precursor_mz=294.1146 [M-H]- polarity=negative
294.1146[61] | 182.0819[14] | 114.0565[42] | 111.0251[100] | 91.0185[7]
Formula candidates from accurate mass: C15H18FNO4 (-0.4 ppm), C11H17N7OS (+1.2 ppm), C9H22N5O2PS (-4.4 ppm), C15H21NO3S (-7.9 ppm); 26 CHNOPSFCl formulas within 10 ppm
Proposed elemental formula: C15H18FNO4
Propose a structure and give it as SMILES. O=C(O)C1CCN(C(=O)CCCOc2ccc(F)cc2)C1
Instrument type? Bruker timsTOF Pro 2
Which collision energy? 20/40/60 eV combined
Collision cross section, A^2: 168.3
